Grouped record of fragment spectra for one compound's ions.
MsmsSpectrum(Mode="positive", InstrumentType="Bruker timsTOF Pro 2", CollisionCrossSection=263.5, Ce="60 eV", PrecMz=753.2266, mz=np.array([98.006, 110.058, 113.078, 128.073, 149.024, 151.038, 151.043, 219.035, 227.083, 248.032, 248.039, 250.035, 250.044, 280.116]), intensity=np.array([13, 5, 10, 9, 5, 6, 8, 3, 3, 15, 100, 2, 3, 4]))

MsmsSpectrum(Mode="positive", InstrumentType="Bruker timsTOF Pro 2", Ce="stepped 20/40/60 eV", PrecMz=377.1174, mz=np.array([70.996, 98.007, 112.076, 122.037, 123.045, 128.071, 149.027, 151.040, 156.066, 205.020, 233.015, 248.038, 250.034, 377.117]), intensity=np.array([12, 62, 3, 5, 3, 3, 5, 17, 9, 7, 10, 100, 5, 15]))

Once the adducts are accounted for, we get 376.1097 from 753.2266 as [2M+H]+, 376.1101 from 377.1174 as [M+H]+.
Deduce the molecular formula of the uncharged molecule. C18H20N2O5S
MS2 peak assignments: from the [M+H]+ precursor, 248.038 C12H10NO3S+; 205.020 C10H7NO2S+; 156.066 C7H10NO3+; 151.040 C8H7O3+; 98.007 C4H4NS+
Give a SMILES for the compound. C1CC(C(=O)O)CCN1C(=O)c1ccc(OCc2cscn2)c(OC)c1
